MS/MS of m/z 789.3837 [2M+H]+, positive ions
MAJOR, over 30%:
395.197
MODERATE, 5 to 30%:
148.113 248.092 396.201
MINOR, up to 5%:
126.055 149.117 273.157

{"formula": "C23H26N2O4", "fragments": "395.197 C23H27N2O4+, 248.092 C13H14NO4+, 148.113 C10H14N+", "smiles": "Cc1cc(C)c(N2CC(C(=O)N3CCOc4cc(O)ccc4C3)CC2=O)c(C)c1", "instrument": "Bruker timsTOF Pro 2", "collision_energy": "stepped 20/40/60 eV", "ccs": "272.5"}
